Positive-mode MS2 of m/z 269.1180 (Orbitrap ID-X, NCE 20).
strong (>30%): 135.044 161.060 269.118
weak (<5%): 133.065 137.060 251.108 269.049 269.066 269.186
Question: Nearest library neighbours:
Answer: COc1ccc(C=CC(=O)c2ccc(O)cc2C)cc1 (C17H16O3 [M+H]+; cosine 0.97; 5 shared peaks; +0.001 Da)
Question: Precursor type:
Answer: [M+H]+
Question: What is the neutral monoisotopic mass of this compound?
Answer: 268.1099
Question: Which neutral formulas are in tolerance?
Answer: C12H19F3OS (-0.5 ppm), C14H17FO4 (-1.4 ppm), C9H18ClFN4O2 (+1.8 ppm), C17H16O3 (+2.9 ppm), C15H18F2S (+3.7 ppm); 11 CHNOPSFCl formulas within 5 ppm
Question: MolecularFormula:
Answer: C17H16O3
Question: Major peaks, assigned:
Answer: 161.060 C10H9O2+, 135.044 C8H7O2+
Question: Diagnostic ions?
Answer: 135.044 = methylenedioxybenzyl or methoxybenzoyl
Question: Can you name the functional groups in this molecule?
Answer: ketone; methoxy; benzene ring
Question: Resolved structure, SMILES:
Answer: COc1ccc(C=CC(=O)c2ccc(OC)cc2)cc1
Question: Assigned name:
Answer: 4,4'-Dimethoxychalcone
